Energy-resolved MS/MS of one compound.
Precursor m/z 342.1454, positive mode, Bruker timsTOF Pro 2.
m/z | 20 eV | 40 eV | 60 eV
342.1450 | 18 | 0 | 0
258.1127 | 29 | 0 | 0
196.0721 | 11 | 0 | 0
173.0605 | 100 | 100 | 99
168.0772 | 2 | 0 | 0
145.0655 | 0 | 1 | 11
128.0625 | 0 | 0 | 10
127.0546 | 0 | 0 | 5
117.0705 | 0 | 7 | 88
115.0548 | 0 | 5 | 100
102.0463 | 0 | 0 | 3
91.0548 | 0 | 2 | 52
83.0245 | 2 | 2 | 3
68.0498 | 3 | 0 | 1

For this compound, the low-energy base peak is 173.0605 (C11H9O2+) and the high-energy base peak is 115.0548 (C9H7+).
adduct: [M+H]+
fragments: 258.1127 C15H16NO3+; 196.0721 C8H10N3O3+; 173.0605 C11H9O2+; 145.0655 C10H9O+; 117.0705 C9H9+; 115.0548 C9H7+
formula: C18H19N3O4
smiles: Cc1noc(C2CC(O)CN2C(=O)c2oc3c(C)cccc3c2C)n1
